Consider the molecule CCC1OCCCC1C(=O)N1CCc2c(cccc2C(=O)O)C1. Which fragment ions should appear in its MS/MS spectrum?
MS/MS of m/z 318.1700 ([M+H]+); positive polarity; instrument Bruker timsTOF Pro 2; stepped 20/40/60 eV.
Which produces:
91.0546 [9] [C7H7+]
95.0862 [7] [C7H11+]
113.0968 [5] [C7H13O+]
115.0551 [31] [C9H7+]
117.0705 [52] [C9H9+]
141.0918 [4] [C8H13O2+]
143.0504 [4] [C10H7O+]
160.0769 [5] [C10H10NO+]
161.0624 [8] [C10H9O2+]
162.0568 [4] [C9H8NO2+]
176.0712 [5] [C10H10NO2+]
178.0870 [38] [C10H12NO2+]
204.0663 [19] [C11H10NO3+]
230.0819 [7] [C13H12NO3+]
300.1603 [18] [C18H22NO3+]
318.1701 [100] [C18H24NO4+]
CCS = 175.5
